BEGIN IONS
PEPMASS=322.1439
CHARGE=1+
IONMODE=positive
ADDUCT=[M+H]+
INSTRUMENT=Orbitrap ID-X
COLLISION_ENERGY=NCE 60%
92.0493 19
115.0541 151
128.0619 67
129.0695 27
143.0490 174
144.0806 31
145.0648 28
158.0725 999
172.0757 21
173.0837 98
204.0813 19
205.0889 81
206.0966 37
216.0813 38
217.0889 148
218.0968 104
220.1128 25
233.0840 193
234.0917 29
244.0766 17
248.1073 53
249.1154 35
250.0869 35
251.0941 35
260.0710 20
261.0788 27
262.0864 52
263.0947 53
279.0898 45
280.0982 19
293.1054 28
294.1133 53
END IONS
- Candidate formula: C20H19NO3
- Known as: CDC25B-IN-1
- Tentative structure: CCOC(=O)c1cccc(Nc2cc(OC)cc3ccccc23)c1
